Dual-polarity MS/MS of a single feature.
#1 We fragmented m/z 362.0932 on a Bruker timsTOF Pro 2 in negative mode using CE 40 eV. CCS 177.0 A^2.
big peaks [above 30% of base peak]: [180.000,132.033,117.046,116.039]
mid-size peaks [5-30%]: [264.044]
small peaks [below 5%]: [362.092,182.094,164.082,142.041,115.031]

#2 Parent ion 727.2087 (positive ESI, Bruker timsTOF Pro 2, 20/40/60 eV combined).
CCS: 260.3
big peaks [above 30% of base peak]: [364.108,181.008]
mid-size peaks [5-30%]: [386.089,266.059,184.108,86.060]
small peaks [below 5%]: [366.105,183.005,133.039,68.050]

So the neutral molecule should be 363.1005 from 362.0932 as [M-H]-; 363.1007 from 727.2087 as [2M+H]+.
{"formula": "C15H17N5O4S", "fragments": "from the [M-H]- precursor, 264.044 C11H10N3O3S-; 117.046 C7H5N2-; 116.039 C7H4N2-; 115.031 C7H3N2-", "smiles": "OC1CC(c2nc(CC)no2)N(S(=O)(=O)c2c[nH]c3ncccc23)C1"}
